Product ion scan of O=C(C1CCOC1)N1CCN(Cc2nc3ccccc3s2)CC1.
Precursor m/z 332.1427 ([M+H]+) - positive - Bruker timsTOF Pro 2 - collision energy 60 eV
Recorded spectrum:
picco 168.102 int. 12 C9H14NO2+
picco 148.022 int. 26 C8H6NS+
picco 142.088 int. 10 C7H12NO2+
picco 138.092 int. 8 C8H12NO+
picco 127.087 int. 38 C6H11N2O+
picco 104.050 int. 7 C7H6N+
picco 99.092 int. 100 C5H11N2+
picco 99.045 int. 10 C5H7O2+
picco 98.084 int. 12 C5H10N2+
picco 98.060 int. 5 C5H8NO+
picco 85.076 int. 7 C4H9N2+
picco 84.068 int. 17 C4H8N2+
picco 82.065 int. 13 C5H8N+
picco 71.050 int. 10 C4H7O+
picco 70.065 int. 35 C4H8N+
picco 69.034 int. 8 C4H5O+
CCS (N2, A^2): 175.2
